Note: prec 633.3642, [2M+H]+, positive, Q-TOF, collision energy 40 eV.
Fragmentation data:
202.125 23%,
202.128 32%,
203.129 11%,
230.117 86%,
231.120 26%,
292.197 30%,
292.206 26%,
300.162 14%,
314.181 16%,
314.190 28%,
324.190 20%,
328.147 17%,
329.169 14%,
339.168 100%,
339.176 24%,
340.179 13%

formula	C18H24N2O3
smiles	Cc1cccc(C(=O)N2CCCCC2C(=O)N2CCOCC2)c1
